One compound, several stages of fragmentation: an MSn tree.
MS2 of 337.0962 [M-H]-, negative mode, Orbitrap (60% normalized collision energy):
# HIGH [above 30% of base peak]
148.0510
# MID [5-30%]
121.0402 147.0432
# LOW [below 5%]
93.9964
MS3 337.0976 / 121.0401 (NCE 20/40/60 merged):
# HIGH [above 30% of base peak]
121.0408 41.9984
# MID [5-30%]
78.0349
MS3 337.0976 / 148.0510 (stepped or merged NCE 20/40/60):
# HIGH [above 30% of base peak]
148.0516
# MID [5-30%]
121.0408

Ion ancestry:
C14H17N4O4S-, minus C8H12N2O3S gives C6H5N2O-
C14H17N4O4S-, minus C7H11NO3S gives C7H6N3O-
- Proposed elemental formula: C14H18N4O4S
- Please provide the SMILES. c1(C2CCN(S(C)(=O)=O)CC2)nc(-c2ccc(C)[nH]c2=O)no1
